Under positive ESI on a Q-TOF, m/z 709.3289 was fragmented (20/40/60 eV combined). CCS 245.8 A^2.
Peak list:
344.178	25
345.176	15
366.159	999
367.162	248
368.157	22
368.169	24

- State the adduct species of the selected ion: [2M+Na]+
- Candidate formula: C19H22FN3O2
- Can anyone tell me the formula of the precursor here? C38H44F2N6NaO4+
- Assign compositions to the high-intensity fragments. 366.159 C19H22FN3NaO2+
